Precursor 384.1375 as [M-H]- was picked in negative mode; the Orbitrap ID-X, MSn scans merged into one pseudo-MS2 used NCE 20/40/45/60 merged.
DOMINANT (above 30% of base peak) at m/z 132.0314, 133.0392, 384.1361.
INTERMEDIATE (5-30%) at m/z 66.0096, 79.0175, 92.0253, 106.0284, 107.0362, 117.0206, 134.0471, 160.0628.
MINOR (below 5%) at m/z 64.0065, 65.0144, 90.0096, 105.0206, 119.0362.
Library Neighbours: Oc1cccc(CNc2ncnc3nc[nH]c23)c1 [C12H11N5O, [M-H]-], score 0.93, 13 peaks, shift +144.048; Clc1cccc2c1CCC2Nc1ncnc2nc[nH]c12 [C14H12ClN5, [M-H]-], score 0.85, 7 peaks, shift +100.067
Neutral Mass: 385.1451
Formula: C21H16FN7
Groups: benzene ring, pyridine, imidazole, pyrimidine, aryl fluoride
Smiles: c12[nH]cnc1ncnc2NC(C)c1cc2ccc(F)cc2nc1-c1ccccn1
